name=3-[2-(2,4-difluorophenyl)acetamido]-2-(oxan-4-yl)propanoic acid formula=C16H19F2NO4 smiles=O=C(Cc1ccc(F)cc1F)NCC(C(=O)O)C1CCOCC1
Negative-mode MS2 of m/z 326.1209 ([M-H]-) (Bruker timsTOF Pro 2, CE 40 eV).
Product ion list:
172.0982	999	C8H14NO3-
150.0363	147	C8H5FNO-
143.0714	91	C7H11O3-
127.0357	74	C7H5F2-
Collision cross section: 175.3
